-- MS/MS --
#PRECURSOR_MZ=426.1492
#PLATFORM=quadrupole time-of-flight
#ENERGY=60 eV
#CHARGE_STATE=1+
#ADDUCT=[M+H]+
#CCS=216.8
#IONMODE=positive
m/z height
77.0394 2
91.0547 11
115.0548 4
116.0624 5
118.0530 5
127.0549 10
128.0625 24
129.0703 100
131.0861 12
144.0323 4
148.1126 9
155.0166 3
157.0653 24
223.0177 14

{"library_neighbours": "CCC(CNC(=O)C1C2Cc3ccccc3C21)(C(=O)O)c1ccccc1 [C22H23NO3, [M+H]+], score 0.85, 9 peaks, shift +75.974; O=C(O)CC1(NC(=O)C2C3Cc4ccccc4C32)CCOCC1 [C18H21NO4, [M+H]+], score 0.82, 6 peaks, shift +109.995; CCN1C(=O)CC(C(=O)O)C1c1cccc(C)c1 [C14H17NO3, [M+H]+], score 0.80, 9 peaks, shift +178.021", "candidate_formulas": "C16H29Cl2N5O2S (+0.1 ppm), C22H23N3O4S (+2.3 ppm), C12H24F5N7S2 (-8.4 ppm); 190 CHNOPSFCl formulas within 10 ppm", "formula": "C22H23N3O4S", "fragments": "157.0653 C11H9O+; 129.0703 C10H9+; 128.0625 C10H8+", "smiles": "CCN1C(=O)CC(c2nc(-c3ccc(S(C)(=O)=O)cc3)no2)C1c1cccc(C)c1"}
